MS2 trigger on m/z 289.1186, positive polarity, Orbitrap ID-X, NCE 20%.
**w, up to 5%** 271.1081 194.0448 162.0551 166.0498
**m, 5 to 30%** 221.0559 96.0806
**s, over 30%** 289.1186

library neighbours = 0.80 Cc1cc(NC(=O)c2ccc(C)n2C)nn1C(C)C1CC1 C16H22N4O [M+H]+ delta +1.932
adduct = [M+H]+
formula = C15H16N2O4
rdbe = 9
class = Organoheterocyclic compounds > Benzodiazepines > 1,4-benzodiazepines
np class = Alkaloids > Anthranilic acid alkaloids > Benzodiazepine alkaloids
groups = lactam, phenol, methoxy, benzene ring
smiles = CC=C1CC2C(=O)Nc3cc(O)c(OC)cc3C(=O)N2C1
name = Oxotomaymycin
reported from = Streptomyces achromogenes
